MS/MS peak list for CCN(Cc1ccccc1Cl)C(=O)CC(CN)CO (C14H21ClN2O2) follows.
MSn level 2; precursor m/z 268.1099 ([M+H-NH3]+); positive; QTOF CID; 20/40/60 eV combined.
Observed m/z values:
{63.0223, 2}; {72.9833, 3}; {89.0392, 12} C7H5+; {99.0004, 6}; {125.0157, 100} C7H6Cl+; {268.1107, 60} C14H19ClNO2+
CCS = 155.2
